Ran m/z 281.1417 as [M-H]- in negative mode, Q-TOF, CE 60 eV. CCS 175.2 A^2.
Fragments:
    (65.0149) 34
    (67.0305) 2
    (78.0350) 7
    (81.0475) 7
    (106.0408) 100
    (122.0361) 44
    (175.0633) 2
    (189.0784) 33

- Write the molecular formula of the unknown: C16H18N4O
- What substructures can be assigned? benzene ring, pyrazole
- Tentative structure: Cc1cc(-c2nc(C(C)(C)Cc3ccccc3)no2)n[nH]1
